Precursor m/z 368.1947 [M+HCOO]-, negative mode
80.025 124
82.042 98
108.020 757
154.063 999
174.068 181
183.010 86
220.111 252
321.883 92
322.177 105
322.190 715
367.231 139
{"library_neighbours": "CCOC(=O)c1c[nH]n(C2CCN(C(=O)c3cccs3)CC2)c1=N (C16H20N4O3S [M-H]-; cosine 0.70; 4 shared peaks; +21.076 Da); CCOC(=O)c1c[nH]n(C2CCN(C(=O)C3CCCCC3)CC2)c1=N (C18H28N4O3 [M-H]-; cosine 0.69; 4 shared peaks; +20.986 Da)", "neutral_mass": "323.1957", "candidate_formulas": "C12H26FN5O4 (-1.2 ppm), C15H25N5O3 (+2.3 ppm), C14H29NO7 (+6.5 ppm); 15 CHNOPSFCl formulas within 10 ppm", "formula": "C15H25N5O3", "fragments": "322.190 C15H24N5O3-, 220.111 C11H14N3O2-, 174.068 C9H8N3O-, 154.063 C6H8N3O2-, 108.020 C4H2N3O-", "neutral_losses": "CH2O2 (formic acid from the adduct) to 322.190", "groups": "ester; urea; piperidine; imidazole", "name": "ethyl 5-amino-1-{1-[ethyl(methyl)carbamoyl]piperidin-4-yl}-1H-imidazole-4-carboxylate", "smiles": "CCOC(=O)c1ncn(C2CCN(C(=O)N(C)CC)CC2)c1N", "instrument": "Bruker timsTOF Pro 2", "collision_energy": "20/40/60 eV combined", "ccs": "197.6"}
